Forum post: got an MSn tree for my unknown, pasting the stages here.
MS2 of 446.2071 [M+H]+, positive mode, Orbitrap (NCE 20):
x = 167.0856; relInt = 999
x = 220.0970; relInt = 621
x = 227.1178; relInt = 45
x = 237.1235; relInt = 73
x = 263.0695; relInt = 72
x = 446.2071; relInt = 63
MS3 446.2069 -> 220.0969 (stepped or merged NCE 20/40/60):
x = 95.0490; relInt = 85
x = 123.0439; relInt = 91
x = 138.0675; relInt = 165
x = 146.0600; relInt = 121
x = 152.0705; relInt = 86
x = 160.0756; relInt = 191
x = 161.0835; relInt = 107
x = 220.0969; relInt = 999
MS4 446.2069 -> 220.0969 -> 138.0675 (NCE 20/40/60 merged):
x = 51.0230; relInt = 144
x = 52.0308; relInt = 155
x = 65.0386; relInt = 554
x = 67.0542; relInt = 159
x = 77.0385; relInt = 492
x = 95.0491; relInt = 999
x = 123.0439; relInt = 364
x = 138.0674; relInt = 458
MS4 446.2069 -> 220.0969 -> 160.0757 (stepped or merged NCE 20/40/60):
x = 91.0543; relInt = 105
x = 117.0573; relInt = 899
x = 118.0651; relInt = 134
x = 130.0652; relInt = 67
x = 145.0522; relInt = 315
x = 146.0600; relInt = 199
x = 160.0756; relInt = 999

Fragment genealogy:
C26H28N3O4+ -(C14H14N2O)-> C12H14NO3+ -(C4H4NO)-> C8H10O2+
C26H28N3O4+ -(C14H14N2O)-> C12H14NO3+ -(C2H4O2)-> C10H10NO+
Which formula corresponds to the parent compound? C26H27N3O4
Structure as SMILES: COc1ccc(N2CC(NC(=O)NC(c3ccccc3)c3ccccc3)CC2=O)cc1OC
